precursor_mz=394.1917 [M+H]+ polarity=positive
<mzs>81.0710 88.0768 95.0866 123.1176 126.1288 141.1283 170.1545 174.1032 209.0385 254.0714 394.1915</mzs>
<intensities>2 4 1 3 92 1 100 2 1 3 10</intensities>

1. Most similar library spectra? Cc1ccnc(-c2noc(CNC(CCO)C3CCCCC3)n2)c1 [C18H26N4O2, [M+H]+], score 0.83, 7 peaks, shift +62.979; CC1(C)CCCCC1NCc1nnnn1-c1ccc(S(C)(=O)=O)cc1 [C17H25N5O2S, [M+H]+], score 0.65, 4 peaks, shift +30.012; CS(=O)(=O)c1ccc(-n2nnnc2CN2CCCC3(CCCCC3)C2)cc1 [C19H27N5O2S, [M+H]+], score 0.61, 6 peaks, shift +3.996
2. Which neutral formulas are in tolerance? C14H26F2N7O2P (-2.4 ppm), C18H27N5O3S (+2.4 ppm), C16H29F2N5S2 (+3.0 ppm), C15H23N9O4 (-7.3 ppm); 79 CHNOPSFCl formulas within 10 ppm
3. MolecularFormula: C18H27N5O3S
4. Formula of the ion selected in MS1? C18H28N5O3S+
5. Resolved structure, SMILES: CS(=O)(=O)c1ccc(-n2nnnc2CNC(CCO)C2CCCCC2)cc1
6. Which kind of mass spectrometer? Bruker timsTOF Pro 2
7. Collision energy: 20 eV
8. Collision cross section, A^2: 203.6
